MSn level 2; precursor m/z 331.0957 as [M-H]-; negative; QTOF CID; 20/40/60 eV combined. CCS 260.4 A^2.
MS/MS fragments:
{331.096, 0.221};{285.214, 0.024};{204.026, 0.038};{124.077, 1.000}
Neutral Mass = 332.1040
Candidate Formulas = C16H17ClN4O2 (-3.1 ppm), C12H12F4N6O (+6.3 ppm), C25H13F (+8.6 ppm); 82 CHNOPSFCl formulas within 10 ppm
Formula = C16H17ClN4O2
Name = 3-amino-N-{3-[(4-chlorophenyl)methyl]oxolan-3-yl}pyrazine-2-carboxamide
Smiles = Nc1nccnc1C(=O)NC1(Cc2ccc(Cl)cc2)CCOC1
